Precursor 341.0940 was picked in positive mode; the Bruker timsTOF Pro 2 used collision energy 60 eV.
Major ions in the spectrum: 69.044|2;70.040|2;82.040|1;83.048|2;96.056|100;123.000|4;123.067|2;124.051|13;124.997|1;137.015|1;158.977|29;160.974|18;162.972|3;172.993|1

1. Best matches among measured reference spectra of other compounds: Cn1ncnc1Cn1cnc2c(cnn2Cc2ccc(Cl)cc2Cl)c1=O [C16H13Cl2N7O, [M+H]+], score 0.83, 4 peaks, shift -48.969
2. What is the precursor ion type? [M+H]+
3. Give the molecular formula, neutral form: C15H18Cl2N4O
4. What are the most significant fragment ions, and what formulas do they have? 124.051 C5H6N3O+, 96.056 C4H6N3+
5. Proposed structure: CC(C)(CNC(=O)CCc1nnc[nH]1)c1ccc(Cl)c(Cl)c1
